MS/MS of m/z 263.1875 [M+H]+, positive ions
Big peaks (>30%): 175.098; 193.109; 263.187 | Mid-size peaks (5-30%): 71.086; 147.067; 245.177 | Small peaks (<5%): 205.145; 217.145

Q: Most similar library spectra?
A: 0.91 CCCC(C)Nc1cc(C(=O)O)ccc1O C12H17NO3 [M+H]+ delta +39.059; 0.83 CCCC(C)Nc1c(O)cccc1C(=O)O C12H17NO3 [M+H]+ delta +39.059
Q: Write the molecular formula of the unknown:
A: C14H22N4O
Q: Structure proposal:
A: Cc1cc(C#N)nc(N(CCCO)CC(C)(C)C)n1
Q: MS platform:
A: Bruker timsTOF Pro 2
Q: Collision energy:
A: 20 eV
Q: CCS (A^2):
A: 164.0
